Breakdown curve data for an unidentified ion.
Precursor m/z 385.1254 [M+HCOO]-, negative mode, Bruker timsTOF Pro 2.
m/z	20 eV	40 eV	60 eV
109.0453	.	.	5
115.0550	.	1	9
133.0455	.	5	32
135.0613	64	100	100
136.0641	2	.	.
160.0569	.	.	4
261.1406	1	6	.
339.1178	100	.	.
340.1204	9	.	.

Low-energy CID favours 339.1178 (C16H20FN2O3S-), whereas high-energy CID favours 135.0613 (C9H8F-).
formula	C16H21FN2O3S
name	4-(3-fluorophenyl)-N-(1-methanesulfonylpiperidin-3-yl)but-3-enamide
smiles	c1ccc(C=CCC(=O)NC2CCCN(S(C)(=O)=O)C2)cc1F
